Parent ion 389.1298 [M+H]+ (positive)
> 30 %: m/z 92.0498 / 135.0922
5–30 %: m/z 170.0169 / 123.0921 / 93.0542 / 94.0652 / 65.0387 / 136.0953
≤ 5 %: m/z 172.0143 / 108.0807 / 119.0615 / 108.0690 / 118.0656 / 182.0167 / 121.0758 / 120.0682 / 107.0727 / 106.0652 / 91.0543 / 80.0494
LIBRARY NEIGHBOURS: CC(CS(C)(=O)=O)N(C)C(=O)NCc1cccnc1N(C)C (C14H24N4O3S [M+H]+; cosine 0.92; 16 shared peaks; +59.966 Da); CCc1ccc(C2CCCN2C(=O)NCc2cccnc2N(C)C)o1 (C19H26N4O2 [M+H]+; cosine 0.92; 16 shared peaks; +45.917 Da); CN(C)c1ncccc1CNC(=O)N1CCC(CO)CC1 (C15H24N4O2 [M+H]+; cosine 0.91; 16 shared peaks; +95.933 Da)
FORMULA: C18H18ClFN6O
FRAGMENTS: 135.0922 C8H11N2+, 123.0921 C7H11N2+, 92.0498 C6H6N+
SMILES: Cc1c(C(=O)NCc2cccnc2N(C)C)nnn1-c1ccc(Cl)cc1F
INSTRUMENT: Bruker timsTOF Pro 2
COLLISION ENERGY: 60 eV
CCS: 199.1
